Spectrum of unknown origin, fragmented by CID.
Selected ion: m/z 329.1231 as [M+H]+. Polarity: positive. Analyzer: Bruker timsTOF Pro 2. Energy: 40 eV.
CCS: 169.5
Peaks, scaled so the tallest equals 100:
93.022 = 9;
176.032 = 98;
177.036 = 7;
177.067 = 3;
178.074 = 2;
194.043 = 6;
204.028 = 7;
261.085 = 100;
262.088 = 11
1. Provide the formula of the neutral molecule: C14H15F3N4O2
2. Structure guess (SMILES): CN(CCn1cccn1)C(=O)c1cccc(OCC(F)(F)F)n1
